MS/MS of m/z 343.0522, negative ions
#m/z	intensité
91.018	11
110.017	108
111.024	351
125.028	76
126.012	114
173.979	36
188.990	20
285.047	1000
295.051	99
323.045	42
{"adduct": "[M-H]-", "formula": "C12H13FN4O5S", "rdbe": "8", "name": "2-(2-fluoro-4-{[(1-methyl-1H-1,2,4-triazol-5-yl)methyl]sulfamoyl}phenoxy)acetic acid", "smiles": "c1cc(OCC(=O)O)c(F)cc1S(=O)(=O)NCc1ncnn1C", "instrument": "Bruker timsTOF Pro 2", "collision_energy": "20/40/60 eV combined", "ccs": "168.7"}
